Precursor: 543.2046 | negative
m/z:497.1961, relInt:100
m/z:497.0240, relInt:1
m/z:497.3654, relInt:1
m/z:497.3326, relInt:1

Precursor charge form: [M+HCOO]-
Neutral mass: 498.2056
Write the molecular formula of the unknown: C32H26N4O2
Major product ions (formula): 497.1961 C32H25N4O2-
Compound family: Anilides
What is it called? Conivaptan
Deduced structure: Cc1nc2c([nH]1)CCN(C(=O)c1ccc(NC(=O)c3ccccc3-c3ccccc3)cc1)c1ccccc1-2
Which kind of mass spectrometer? Orbitrap ID-X
CE: NCE 15%
